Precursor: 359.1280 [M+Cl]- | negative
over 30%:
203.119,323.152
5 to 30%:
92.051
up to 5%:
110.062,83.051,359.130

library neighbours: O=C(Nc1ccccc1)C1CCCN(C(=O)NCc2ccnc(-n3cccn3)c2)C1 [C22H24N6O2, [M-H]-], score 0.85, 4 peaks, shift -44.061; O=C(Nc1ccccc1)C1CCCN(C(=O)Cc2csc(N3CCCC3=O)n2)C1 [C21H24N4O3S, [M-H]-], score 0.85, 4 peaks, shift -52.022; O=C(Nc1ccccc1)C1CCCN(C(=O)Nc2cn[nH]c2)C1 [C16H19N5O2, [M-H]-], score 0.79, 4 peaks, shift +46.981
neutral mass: 324.1586
candidate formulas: C18H20N4O2 (-0.1 ppm), C15H24ClF3N2 (+1.8 ppm), C14H28O6S (-6.4 ppm); 32 CHNOPSFCl formulas within 10 ppm
formula: C18H20N4O2
neutral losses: ClH (hydrogen chloride) to 323.152
smiles: O=C(Nc1ccccc1)C1CCCN(C(=O)Nc2ccncc2)C1
instrument: Bruker timsTOF Pro 2
collision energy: 20/40/60 eV combined
ccs: 186.2
